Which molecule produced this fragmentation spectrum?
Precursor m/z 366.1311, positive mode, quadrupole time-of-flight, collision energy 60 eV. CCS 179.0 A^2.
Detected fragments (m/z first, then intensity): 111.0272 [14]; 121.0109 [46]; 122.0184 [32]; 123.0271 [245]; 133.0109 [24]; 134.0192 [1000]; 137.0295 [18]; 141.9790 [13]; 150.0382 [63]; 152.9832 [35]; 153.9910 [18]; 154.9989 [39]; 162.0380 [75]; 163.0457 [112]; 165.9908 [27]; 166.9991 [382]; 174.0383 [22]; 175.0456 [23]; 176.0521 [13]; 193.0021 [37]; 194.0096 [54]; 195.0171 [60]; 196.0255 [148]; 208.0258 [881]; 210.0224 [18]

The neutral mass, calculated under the [M+H]+ assumption, is 366.1311 - 1.0073 = 365.1238 Da.
Tolerance 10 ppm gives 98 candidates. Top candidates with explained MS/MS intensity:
C17H15N7O3 +0.5 ppm, 67%
C9H16F5N7O3 +0.9 ppm, 82%
C14H24FN3O3S2 -1.3 ppm, 67%
C11H22F3N3O5S +1.6 ppm, 82%
C17H23N3O2S2 +1.8 ppm, 98%
The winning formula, C17H23N3O2S2, shows a +1.8 ppm deviation and RDBE 8.
Taking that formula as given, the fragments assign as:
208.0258 C10H10NS2+, loss of C7H14N2O2
196.0255 C9H10NS2+, loss of C8H14N2O2
194.0096 C9H8NS2+, loss of C8H16N2O2
193.0021 C9H7NS2+, loss of C8H17N2O2
150.0382 C8H8NS+, loss of C9H16N2O2S
Substructure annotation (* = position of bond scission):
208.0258 *CCc1ccc(-c2csc(C)n2)s1
196.0255 *Cc1ccc(-c2csc(C)n2)s1
194.0096 *Cc1ccc(-c2csc(C)n2)s1
193.0021 *Cc1ccc(-c2csc(C)n2)s1
Formula C17H23N3O2S2 - structure Cc1nc(-c2ccc(CCNC(=O)CNC(=O)C(C)(C)C)s2)cs1.
